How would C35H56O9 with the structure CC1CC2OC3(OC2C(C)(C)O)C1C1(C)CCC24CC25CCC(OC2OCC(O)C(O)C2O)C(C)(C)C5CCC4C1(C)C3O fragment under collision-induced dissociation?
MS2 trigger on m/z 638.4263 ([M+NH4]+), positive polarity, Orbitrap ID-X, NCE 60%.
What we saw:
<mass>73.028 58.065 57.033 95.085 105.070 157.101 81.070 107.086</mass>
<h>1.00 0.68 0.43 0.40 0.34 0.29 0.28 0.26</h>
